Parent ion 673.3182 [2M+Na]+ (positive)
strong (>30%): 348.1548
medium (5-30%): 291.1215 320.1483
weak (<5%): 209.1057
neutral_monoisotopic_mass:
325.1651
Empirical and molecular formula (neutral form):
C16H19N7O
What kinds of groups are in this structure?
urea, benzene ring, indole
Give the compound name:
N-[(2-methyl-2H-1,2,3,4-tetrazol-5-yl)methyl]-1H,2H,3H,4H,5H-[1,4]diazepino[1,2-a]indole-2-carboxamide
Molecular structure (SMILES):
Cn1nnc(CNC(=O)N2CCCn3c(cc4ccccc43)C2)n1
Instrument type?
Bruker timsTOF Pro 2
Which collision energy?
stepped 20/40/60 eV
CCS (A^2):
242.4
